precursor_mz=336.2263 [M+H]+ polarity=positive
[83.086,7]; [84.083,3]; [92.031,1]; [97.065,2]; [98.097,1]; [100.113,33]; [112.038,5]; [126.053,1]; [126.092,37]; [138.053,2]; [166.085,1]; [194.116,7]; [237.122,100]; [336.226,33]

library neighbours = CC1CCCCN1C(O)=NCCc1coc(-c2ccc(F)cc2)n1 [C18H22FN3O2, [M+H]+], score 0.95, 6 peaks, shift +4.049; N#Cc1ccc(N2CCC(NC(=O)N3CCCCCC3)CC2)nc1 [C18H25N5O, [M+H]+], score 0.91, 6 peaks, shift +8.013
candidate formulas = C16H28F3N3O (+1.7 ppm), C16H31F2N3S (-4.9 ppm), C13H29N5O5 (+6.4 ppm); 15 CHNOPSFCl formulas within 10 ppm
formula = C16H28F3N3O
fragments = 237.122 C10H16F3N2O+; 126.092 C7H12NO+; 100.113 C6H14N+
rdbe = 3
smiles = C(=O)(NCCC1CCN(CC(F)(F)F)CC1)N1CCC(C)CC1
instrument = Bruker timsTOF Pro 2
collision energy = stepped 20/40/60 eV
ccs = 172.1
